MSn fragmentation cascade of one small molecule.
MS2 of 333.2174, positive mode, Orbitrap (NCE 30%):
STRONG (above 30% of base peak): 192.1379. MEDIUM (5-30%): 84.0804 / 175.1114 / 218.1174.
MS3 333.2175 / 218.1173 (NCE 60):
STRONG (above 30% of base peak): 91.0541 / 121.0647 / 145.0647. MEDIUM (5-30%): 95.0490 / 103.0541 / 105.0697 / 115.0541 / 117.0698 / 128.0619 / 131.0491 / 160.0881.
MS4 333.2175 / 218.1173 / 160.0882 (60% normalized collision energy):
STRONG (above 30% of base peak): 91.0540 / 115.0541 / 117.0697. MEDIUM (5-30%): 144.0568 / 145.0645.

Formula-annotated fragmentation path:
C19H29N2O3+, minus C6H13NO gives C13H16NO2+, minus C2H4NO gives C11H12O+
adduct	[M+H]+
formula	C19H28N2O3
smiles	COc1cccc(C2CCN(C(=O)NC3CCC(O)CC3)CC2)c1
